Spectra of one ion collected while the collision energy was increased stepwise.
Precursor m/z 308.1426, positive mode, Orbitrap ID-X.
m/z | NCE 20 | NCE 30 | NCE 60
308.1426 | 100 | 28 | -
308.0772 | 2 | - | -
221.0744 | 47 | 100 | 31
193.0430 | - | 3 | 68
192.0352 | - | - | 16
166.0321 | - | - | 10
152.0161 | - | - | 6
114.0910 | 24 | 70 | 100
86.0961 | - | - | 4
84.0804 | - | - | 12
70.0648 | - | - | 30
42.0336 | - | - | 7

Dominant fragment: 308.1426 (C15H22N3O2S+) at low energy, 114.0910 (C6H12NO+) at high energy.
ADDUCT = [M+H]+
FORMULA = C15H21N3O2S
SMILES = CCOc1ccc2nc(NCCN3CCOCC3)sc2c1
NAME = 6-ethoxy-N-(2-morpholinoethyl)benzo[d]thiazol-2-amine
